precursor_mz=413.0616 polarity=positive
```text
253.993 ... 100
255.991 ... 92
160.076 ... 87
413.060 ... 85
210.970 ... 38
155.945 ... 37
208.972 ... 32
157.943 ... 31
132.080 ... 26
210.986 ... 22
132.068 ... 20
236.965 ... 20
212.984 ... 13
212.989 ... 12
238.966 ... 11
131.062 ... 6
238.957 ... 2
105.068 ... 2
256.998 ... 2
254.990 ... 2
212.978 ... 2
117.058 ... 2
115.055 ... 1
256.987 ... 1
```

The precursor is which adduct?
[M+H]+
Proposed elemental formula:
C19H17BrN4O2
Please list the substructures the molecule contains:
amide; lactam; benzene ring; pyridine; imidazole; aryl bromide
Canonical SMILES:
N(C(=O)c1c(C)nc2ccc(Br)cn12)C(C)c1ccc2c(c1)CC(=O)N2
What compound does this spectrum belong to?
6-bromo-2-methyl-N-[1-(2-oxo-2,3-dihydro-1H-indol-5-yl)ethyl]imidazo[1,2-a]pyridine-3-carboxamide
Instrument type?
Bruker timsTOF Pro 2
CE:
20/40/60 eV combined
CCS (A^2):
198.1
